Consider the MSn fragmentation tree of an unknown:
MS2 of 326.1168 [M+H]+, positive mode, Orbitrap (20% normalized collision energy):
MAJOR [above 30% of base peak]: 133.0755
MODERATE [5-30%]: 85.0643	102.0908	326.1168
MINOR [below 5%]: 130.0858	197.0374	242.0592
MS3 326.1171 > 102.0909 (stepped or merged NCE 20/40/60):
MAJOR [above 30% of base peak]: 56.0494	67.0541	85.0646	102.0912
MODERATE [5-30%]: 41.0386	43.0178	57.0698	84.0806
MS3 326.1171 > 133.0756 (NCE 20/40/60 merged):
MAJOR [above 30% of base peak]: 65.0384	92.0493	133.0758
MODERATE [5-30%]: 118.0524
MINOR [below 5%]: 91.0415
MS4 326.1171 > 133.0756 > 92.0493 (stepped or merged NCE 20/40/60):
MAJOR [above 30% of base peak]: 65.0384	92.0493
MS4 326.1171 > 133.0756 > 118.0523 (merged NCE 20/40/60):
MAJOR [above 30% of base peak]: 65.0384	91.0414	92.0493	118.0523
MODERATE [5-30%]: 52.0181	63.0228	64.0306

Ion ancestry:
C14H20N3O4S+ -(C9H8N2O3S)-> C5H12NO+
C14H20N3O4S+ -(C6H11NO4S)-> C8H9N2+ -(C2H3N)-> C6H6N+
C14H20N3O4S+ -(C6H11NO4S)-> C8H9N2+ -(CH3)-> C7H6N2+
Chemical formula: C14H19N3O4S. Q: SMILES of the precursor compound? C1CCC(CNC(=O)CN2c3ccccc3N(C)S2(=O)=O)O1.
